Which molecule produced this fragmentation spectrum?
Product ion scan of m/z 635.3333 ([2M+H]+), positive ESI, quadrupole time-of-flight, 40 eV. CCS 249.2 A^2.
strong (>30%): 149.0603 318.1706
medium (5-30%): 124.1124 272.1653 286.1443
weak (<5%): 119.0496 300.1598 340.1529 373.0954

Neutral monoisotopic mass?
317.1627
The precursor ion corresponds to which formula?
C36H47N2O8+
Assign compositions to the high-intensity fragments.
318.1706 C18H24NO4+; 286.1443 C17H20NO3+; 272.1653 C17H22NO2+; 149.0603 C9H9O2+; 124.1124 C8H14N+
Identify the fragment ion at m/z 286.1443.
C17H20NO3+
Best-fit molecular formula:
C18H23NO4
RDBE:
8
Q: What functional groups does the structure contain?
carboxylic acid; amide; methoxy; benzene ring; pyrrolidine
Which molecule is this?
1-[3-(methoxymethyl)benzoyl]-octahydro-1H-indole-2-carboxylic acid
Annotated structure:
C1CCCC2C1CC(C(=O)O)N2C(=O)c1cccc(COC)c1
